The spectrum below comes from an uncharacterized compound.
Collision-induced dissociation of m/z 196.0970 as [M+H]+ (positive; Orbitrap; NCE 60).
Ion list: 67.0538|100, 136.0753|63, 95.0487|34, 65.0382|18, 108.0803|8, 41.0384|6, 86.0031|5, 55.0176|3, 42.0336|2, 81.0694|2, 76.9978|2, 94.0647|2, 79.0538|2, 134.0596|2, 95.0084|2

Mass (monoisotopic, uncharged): 195.0895
Which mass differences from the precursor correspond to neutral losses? C2H4O2 (acetic acid) to 136.0753
Which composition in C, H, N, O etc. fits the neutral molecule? C10H13NO3
Index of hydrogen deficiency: 5
Contained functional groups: carboxylic acid
Report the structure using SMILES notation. Cc1nc2c(o1)CCCC2CC(=O)O
